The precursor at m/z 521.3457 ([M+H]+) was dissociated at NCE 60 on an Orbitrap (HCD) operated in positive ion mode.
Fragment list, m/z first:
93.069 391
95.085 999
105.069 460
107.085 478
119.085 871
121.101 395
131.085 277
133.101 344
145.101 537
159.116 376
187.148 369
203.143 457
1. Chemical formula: C30H48O7
2. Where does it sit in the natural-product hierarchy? Terpenoids / Triterpenoids / Oleanane triterpenoids
3. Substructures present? carboxylic acid, alcohol
4. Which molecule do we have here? Platicodigenin
5. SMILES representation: CC1(C)CCC2(C(=O)O)C(O)CC3(C)C(=CCC4C5(C)CC(O)C(O)C(CO)(CO)C5CCC43C)C2C1
